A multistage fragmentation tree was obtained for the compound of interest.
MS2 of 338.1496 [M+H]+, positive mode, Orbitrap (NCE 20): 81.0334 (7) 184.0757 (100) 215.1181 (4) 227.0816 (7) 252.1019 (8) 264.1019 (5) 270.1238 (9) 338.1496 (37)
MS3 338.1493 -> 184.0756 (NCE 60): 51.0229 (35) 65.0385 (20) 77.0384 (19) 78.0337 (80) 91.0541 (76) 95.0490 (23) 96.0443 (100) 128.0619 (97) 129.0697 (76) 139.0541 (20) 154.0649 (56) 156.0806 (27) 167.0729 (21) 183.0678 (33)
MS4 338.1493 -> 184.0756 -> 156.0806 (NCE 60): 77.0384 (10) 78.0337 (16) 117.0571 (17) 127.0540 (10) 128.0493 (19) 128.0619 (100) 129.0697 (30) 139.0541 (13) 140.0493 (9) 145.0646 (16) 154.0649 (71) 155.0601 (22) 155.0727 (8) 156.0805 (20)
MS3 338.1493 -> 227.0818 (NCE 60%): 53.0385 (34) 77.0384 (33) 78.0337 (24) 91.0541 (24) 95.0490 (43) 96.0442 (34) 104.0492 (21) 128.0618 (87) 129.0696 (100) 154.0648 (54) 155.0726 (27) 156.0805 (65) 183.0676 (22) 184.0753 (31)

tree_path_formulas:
C19H20N3O3+ -(C7H10N2O2)-> C12H10NO+ -(CO)-> C11H10N+
C19H20N3O3+ -(C6H9NO)-> C13H11N2O2+
- Formula: C19H19N3O3
- Structure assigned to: 3-[(FURAN-2-YL)METHYL]-1-METHYL-1-[(2-PHENOXYPYRIDIN-3-YL)METHYL]UREA
- SMILES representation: CN(Cc1cccnc1Oc1ccccc1)C(=O)NCc1ccco1
